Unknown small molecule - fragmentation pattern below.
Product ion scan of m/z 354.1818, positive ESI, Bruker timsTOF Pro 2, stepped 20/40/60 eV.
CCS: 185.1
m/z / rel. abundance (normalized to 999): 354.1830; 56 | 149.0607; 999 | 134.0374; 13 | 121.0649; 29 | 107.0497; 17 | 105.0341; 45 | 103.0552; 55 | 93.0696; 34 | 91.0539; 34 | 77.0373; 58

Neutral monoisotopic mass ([M+H]+): 354.1818 - 1.0073 = 353.1745 Da
A 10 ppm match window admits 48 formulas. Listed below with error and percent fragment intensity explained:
C13H23N9OS -0.3 ppm, 100%
C17H24FN3O4 -1.6 ppm, 100%
C20H23N3O3 +1.6 ppm, 100%
C10H21F2N9O3 +2.8 ppm, 100%
Rather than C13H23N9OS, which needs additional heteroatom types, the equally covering C20H23N3O3 is selected (+1.6 ppm, RDBE 11).
So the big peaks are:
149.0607 C9H9O2+, loss of C11H15N3O
105.0341 C7H5O+, loss of C13H19N3O2
103.0552 C8H7+, loss of C12H17N3O3
93.0696 C7H9+, loss of C13H15N3O3
91.0539 C7H7+, loss of C13H17N3O3; benzyl/tropylium
77.0373 C6H5+, loss of C14H19N3O3; phenyl
Conclusion: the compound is CN1C(=O)CC(CNCc2cccc3c2OCCO3)C1c1cccnc1, formula C20H23N3O3.
